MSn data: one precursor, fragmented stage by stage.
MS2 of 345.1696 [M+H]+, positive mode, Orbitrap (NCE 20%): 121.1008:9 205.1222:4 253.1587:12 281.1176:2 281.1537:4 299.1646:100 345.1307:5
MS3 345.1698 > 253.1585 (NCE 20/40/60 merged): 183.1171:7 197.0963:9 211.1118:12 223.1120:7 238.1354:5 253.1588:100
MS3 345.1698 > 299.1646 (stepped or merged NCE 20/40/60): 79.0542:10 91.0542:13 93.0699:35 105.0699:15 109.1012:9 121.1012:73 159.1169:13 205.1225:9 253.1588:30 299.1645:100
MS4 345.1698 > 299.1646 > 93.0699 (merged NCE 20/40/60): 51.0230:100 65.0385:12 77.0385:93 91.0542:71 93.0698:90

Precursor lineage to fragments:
C20H25O5+ -(C2H4O4)-> C18H21O+
C20H25O5+ -(CH2O2)-> C19H23O3+ -(C12H14O3)-> C7H9+
1. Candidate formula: C20H24O5
2. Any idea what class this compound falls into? Organoheterocyclic compounds > Lactones > Delta valerolactones
3. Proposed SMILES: CC1CCC2(C)C3(C)CCC2(OC3=O)C12CC(c1ccoc1)OC2=O
4. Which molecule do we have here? Isochiliolide lactone
5. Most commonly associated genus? Conyza
